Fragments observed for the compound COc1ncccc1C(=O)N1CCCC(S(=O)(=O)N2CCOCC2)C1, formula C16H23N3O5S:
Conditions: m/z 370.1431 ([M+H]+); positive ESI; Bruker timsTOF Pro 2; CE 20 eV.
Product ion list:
m/z	INTENSITY	assignment
136.040	100	C7H6NO2+
219.114	36	C12H15N2O2+
283.075	38	C12H15N2O4S+
370.144	70	C16H24N3O5S+
CCS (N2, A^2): 181.8
